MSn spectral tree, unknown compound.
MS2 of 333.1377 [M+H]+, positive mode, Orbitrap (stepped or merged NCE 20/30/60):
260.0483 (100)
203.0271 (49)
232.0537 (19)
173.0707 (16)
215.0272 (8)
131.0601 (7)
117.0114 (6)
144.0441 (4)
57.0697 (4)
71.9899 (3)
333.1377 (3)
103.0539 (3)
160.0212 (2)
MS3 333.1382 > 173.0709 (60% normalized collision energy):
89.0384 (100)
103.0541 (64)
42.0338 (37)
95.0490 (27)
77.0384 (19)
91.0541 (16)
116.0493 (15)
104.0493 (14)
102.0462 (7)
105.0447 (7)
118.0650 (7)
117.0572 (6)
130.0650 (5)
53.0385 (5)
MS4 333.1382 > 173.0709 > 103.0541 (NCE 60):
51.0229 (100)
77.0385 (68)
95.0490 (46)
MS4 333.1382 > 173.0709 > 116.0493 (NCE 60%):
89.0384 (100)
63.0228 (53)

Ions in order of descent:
C16H21N4O2S+ -(C6H12N2OS)-> C10H9N2O+ -(C2H3NO)-> C8H6N+
Anyone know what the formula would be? C16H20N4O2S. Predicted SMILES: CC(C)(C)NC(=O)CSc1nc(=O)c(-c2ccccc2)c(N)[nH]1.
